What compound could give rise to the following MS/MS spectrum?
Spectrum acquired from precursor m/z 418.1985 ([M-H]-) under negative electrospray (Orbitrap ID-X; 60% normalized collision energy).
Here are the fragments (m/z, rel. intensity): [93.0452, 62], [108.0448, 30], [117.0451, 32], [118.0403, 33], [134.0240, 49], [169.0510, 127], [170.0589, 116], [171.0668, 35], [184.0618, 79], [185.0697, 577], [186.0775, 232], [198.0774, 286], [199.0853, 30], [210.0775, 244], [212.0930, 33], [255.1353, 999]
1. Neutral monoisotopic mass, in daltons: 419.2070
2. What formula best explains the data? C22H25N7O2
3. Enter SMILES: N(C(=O)N1CCN(c2ccc(Nc3cccnc3)nn2)CC1)c1ccccc1OCC
